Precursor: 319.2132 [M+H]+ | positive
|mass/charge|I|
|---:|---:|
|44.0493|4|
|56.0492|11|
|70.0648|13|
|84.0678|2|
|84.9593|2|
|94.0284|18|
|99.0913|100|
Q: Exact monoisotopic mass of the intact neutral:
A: 318.2056
Q: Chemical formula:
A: C17H26N4O2
Q: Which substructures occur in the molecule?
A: amide, tertiary amine, piperidine, piperazine
Q: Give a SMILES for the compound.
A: CC1CCCCN1C(=O)CN1CCN(C(=O)c2ccc[nH]2)CC1
Q: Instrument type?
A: Orbitrap ID-X
Q: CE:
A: NCE 60
